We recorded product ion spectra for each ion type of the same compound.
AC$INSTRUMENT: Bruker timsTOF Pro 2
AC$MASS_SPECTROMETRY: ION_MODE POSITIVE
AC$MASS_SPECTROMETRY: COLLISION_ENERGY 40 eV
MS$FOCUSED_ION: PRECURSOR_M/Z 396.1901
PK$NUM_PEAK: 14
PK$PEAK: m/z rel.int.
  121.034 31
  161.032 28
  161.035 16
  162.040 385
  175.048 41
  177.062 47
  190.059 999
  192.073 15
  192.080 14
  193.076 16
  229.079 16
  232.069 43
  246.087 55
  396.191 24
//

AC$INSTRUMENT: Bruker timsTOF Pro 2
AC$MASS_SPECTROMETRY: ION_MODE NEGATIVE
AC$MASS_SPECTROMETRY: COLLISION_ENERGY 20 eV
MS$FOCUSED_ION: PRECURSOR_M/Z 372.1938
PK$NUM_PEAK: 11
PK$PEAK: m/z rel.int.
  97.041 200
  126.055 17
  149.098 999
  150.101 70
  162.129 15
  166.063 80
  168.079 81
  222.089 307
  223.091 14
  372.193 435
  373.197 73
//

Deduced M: 373.2009 from 396.1901 as [M+Na]+, 373.2011 from 372.1938 as [M-H]-.
Q: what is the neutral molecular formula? C20H27N3O4. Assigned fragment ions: from the [M-H]- precursor, 222.089 C10H12N3O3-, 168.079 C7H10N3O2-, 166.063 C7H8N3O2-, 149.098 C10H13O-, 97.041 C4H5N2O-. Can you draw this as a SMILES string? N(C(=O)CN(C)C(=O)C(C)Oc1ccc(C(C)(C)C)cc1)c1cc(C)on1.
